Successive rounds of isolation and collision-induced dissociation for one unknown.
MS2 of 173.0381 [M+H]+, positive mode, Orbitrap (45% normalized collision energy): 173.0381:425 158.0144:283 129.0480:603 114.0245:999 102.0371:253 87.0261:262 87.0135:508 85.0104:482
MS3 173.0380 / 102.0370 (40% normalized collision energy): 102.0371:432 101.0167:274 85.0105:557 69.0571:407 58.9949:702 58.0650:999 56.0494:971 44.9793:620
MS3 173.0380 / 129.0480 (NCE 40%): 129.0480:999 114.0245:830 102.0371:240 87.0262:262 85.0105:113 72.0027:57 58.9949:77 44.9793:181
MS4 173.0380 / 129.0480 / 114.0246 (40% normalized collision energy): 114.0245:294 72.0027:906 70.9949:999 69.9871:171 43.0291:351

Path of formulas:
C6H9N2O2S+, minus CO2 gives C5H9N2S+, minus CH3 gives C4H6N2S+
Formula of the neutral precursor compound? C6H8N2O2S. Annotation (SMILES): CCc1nc(N)sc1C(=O)O.
